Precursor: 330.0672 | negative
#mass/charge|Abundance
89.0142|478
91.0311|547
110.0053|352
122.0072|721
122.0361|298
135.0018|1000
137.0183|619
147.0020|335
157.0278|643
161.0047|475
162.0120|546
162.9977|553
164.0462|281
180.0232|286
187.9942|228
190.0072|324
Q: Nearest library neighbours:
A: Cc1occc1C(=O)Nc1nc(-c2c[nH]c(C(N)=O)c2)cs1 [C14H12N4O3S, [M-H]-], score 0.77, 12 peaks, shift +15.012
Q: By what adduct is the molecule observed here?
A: [M-H]-
Q: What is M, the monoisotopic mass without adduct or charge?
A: 331.0739
Q: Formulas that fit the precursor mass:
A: C14H13N5O3S (+1.7 ppm), C13H16Cl2FN5 (-6.7 ppm), C16H11F2N3O3 (-7.2 ppm), C13H18Cl2F3NO (+8.2 ppm), C14H18FNO3S2 (+9.9 ppm); 78 CHNOPSFCl formulas within 10 ppm
Q: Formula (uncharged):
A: C14H13N5O3S
Q: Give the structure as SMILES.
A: Cc1noc(C)c1C(=O)Nc1nc(-c2c[nH]c(C(N)=O)c2)cs1
Q: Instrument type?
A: Bruker timsTOF Pro 2
Q: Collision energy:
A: 60 eV
Q: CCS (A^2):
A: 182.2
